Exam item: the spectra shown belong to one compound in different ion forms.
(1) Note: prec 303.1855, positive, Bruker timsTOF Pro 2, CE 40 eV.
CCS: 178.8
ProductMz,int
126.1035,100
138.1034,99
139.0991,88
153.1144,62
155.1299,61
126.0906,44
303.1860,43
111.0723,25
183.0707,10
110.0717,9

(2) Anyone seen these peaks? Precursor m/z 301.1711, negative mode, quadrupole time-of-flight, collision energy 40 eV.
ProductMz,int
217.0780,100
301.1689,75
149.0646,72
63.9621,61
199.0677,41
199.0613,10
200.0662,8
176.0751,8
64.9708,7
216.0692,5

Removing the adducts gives 302.1782 from 303.1855 as [M+H]+, 302.1784 from 301.1711 as [M-H]-.
MolecularFormula:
C13H26N4O2S
Assign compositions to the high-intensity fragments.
from the [M-H]- precursor, 217.0780 C7H13N4O2S-; 199.0677 C7H11N4OS-; 176.0751 C7H14NO2S-; 149.0646 C6H13O2S-; 63.9621 O2S-
Translate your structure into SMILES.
CC(C)c1nnc(CNS(=O)(=O)CCC(C)(C)C)n1C
Chemical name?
3,3-dimethyl-N-{[4-methyl-5-(propan-2-yl)-4H-1,2,4-triazol-3-yl]methyl}butane-1-sulfonamide
